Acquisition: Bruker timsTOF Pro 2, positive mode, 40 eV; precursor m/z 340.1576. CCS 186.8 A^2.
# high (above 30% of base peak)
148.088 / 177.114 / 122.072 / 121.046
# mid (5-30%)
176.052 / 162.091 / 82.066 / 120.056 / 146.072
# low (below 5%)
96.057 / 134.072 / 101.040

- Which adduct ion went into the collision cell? [M+H]+
- Identify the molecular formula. C18H18FN5O
- Enter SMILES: Fc1cccc(-c2cnc(CN3CCN(c4ncccn4)CC3)o2)c1
- Compound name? 2-(4-{[5-(3-fluorophenyl)-1,3-oxazol-2-yl]methyl}piperazin-1-yl)pyrimidine
